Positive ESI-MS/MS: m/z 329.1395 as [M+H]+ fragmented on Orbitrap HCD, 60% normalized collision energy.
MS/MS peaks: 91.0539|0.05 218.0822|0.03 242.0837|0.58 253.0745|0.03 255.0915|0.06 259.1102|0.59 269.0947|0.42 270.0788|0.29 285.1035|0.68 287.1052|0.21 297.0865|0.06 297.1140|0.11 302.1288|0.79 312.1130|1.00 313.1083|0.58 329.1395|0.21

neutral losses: H3N (ammonia) to 312.1130; CH4O (methanol) to 297.1140
formula: C20H16N4O
smiles: COc1cccc(-c2cc(-c3ccccc3)nc3ncnc(N)c23)c1
